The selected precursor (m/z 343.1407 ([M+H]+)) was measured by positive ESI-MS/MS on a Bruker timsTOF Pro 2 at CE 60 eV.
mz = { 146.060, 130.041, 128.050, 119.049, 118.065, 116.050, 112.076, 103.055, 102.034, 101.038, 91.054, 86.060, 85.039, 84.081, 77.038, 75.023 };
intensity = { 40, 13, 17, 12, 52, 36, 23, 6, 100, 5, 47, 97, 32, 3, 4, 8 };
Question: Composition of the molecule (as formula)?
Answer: C17H18N4O4
Question: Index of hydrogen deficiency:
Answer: 11
Question: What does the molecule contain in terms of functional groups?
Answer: amide; nitrile; benzene ring; morpholine
Question: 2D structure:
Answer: Cc1nnc(C2COCCN2C(=O)C(C)Oc2cccc(C#N)c2)o1
Question: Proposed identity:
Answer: 3-({1-[3-(5-methyl-1,3,4-oxadiazol-2-yl)morpholin-4-yl]-1-oxopropan-2-yl}oxy)benzonitrile
